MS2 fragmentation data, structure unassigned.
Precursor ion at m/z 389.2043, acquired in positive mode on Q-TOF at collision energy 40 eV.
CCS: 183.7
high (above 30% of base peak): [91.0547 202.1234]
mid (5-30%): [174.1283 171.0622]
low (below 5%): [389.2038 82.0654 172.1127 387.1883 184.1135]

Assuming [M+H]+, what neutral mass results? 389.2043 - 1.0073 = 388.1970 Da.
Taking C22H26F2N2O2 from the 80 candidates at 10 ppm (+2.0 ppm error, RDBE 10).
Given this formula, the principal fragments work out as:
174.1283 C12H16N+, loss of C10H11F2NO2
171.0622 C9H9F2O+, loss of C13H18N2O
91.0547 C7H7+, loss of C15H20F2N2O2; benzyl/tropylium
82.0654 C5H8N+, loss of C17H19F2NO2
Fragment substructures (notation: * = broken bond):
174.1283 *C1CCN(Cc2ccccc2)CC1
171.0622 *CCc1ccc(OC(F)F)cc1
91.0547 *Cc1ccccc1
82.0654 *C1CCN(*)CC1
Candidate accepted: O=C(NCCc1ccc(OC(F)F)cc1)C1CCN(Cc2ccccc2)CC1, C22H26F2N2O2.
